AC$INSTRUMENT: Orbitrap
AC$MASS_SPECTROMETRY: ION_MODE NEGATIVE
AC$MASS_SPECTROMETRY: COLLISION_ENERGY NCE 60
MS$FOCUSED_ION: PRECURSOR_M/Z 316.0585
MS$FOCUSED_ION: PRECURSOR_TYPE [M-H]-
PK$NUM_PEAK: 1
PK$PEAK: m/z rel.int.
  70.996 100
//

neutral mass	317.0657
formula	C15H15N3OS2
smiles	c1(C)nc(-n2cccc2)sc1C(=O)NCCc1ccsc1
